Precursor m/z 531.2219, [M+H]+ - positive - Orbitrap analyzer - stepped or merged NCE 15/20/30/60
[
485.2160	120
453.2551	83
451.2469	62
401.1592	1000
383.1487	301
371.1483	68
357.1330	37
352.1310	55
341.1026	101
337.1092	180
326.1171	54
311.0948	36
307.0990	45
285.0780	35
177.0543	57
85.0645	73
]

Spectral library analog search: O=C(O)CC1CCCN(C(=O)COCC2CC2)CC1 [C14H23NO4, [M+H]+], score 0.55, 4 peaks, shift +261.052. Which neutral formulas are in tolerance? C13H37F2N10O4PS2 (0.0 ppm), C28H34O10 (-1.1 ppm), C18H28F6N10S (+4.3 ppm); 205 CHNOPSFCl formulas within 5 ppm. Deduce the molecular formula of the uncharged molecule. C28H34O10. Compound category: Phenylpropanoids and polyketides / Tannins. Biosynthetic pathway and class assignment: Shikimates and Phenylpropanoids; Lignans. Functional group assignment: lactone, alcohol, methoxy, benzene ring. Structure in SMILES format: COc1cc2c(c(OC)c1OC)-c1c3cc4c(c1OCC(C)C(C)(O)C(=O)OC2C(C)(O)C(C)C3)OCO4. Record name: Gomisin D.
